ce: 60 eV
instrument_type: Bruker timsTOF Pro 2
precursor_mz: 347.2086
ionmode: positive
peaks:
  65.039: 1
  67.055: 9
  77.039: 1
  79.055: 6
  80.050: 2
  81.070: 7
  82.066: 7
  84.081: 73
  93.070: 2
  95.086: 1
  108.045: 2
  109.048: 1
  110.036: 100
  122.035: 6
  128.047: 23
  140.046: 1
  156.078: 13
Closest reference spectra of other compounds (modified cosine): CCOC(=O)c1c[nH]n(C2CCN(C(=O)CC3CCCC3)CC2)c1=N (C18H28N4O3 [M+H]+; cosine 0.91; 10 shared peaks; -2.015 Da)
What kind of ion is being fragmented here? [M+H]+
Anyone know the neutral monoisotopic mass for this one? 346.2005
Formulas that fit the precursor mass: C15H27FN4O4 (-0.9 ppm), C18H26N4O3 (+2.4 ppm), C13H27ClN8O (+4.9 ppm); 26 CHNOPSFCl formulas within 10 ppm
Formula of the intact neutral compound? C18H26N4O3
Identify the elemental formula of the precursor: C18H27N4O3+
Identity: ethyl 2-{1-[2-(cyclopent-2-en-1-yl)acetyl]piperidin-4-yl}-3-imino-2,3-dihydro-1H-pyrazole-4-carboxylate
What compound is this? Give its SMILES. CCOC(=O)c1c[nH]n(C2CCN(C(=O)CC3C=CCC3)CC2)c1=N
